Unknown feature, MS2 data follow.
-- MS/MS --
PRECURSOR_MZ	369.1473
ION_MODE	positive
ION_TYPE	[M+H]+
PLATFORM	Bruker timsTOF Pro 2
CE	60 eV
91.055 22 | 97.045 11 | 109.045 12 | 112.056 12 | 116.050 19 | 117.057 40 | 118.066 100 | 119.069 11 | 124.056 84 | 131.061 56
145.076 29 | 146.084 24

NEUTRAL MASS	368.1397
PRECURSOR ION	C18H18FN6O2+
FRAGMENTS	145.076 C9H9N2+, 131.061 C8H7N2+, 124.056 C7H7FN+, 118.066 C8H8N+, 91.055 C7H7+
DIAGNOSTIC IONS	109.045 = fluorobenzyl
FORMULA	C18H17FN6O2
RDBE	13
GROUPS	amide, benzene ring, aryl fluoride
SMILES	N(CC(=O)Nc1ccc(F)cc1)C(=O)Cn1nnc(-c2ccccc2C)n1
NAME	N-{[(4-fluorophenyl)carbamoyl]methyl}-2-[5-(2-methylphenyl)-2H-1,2,3,4-tetrazol-2-yl]acetamide
